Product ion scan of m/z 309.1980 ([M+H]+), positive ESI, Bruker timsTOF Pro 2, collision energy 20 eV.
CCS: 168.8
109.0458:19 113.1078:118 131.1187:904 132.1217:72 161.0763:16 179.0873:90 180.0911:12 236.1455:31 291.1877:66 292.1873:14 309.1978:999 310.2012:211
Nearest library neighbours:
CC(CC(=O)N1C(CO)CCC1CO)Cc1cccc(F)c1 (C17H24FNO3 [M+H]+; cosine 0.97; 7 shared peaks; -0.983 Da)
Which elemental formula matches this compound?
C17H25FN2O2
Assign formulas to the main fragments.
291.1877 C17H24FN2O+, 236.1455 C14H19FNO+, 179.0873 C11H12FO+, 131.1187 C6H15N2O+, 113.1078 C6H13N2+
What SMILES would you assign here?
CC(CC(=O)N1CCN(C)CC1CO)Cc1cccc(F)c1
Which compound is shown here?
4-(3-fluorophenyl)-1-[2-(hydroxymethyl)-4-methylpiperazin-1-yl]-3-methylbutan-1-one
